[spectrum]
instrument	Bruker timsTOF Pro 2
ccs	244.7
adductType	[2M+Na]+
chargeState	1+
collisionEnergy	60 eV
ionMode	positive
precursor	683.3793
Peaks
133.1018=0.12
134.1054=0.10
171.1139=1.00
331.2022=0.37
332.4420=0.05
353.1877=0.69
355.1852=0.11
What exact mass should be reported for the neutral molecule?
330.1943
Molecular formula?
C19H26N2O3
What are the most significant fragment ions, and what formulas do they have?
133.1018 C10H13+
Propose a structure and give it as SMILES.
c1c(C)cc(C)c(CC(=O)N2CCC(CN3CCOC3=O)C2)c1C
